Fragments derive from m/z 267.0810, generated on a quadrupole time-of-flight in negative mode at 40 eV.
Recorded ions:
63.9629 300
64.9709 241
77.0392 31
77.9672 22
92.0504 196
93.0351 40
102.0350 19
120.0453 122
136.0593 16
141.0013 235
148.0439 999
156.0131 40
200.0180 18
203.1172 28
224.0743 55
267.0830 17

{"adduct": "[M-H]-", "formula": "C12H16N2O3S", "smiles": "C1(CNS(=O)(=O)c2cccc(C(N)=O)c2)CC1C"}
